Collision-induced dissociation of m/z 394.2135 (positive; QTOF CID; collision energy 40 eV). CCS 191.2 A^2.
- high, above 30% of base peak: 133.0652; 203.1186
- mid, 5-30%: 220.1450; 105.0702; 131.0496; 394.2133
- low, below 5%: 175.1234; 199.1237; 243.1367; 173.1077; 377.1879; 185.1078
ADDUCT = [M+H]+
NEUTRAL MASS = 393.2052
CANDIDATE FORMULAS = C23H27N3O3 (+2.5 ppm), C19H31F3NO2P (+4.5 ppm), C14H30F3N3O6 (-6.2 ppm), C20H29ClFN5 (-8.5 ppm); 61 CHNOPSFCl formulas within 10 ppm
FORMULA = C23H27N3O3
SMILES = NC(=O)C1CCN(c2ccccc2NC(=O)CC2CCOc3ccccc32)CC1
